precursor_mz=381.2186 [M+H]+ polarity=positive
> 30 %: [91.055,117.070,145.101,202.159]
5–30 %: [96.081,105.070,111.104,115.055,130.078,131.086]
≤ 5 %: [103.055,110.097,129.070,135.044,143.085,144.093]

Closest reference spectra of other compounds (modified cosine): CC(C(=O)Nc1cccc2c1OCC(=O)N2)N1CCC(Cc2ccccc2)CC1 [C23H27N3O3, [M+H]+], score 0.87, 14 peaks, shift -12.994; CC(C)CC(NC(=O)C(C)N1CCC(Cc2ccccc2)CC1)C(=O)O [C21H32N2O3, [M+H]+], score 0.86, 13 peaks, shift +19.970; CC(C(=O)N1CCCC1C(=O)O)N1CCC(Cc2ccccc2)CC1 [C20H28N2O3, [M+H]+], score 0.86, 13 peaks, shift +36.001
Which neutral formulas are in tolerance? C17H30F2N2O5 (-2.5 ppm), C23H28N2O3 (+3.5 ppm), C23H31ClF2 (+8.1 ppm); 52 CHNOPSFCl formulas within 10 ppm
Which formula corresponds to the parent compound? C23H28N2O3
Determine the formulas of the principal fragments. 202.159 C14H20N+; 145.101 C11H13+; 117.070 C9H9+; 96.081 C6H10N+; 91.055 C7H7+
Any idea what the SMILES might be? C1CN(C(C)C(=O)NCc2ccc(C(=O)O)cc2)CC(C)C1c1ccccc1
Instrument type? Bruker timsTOF Pro 2
CE: 60 eV
Collision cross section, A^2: 196.9
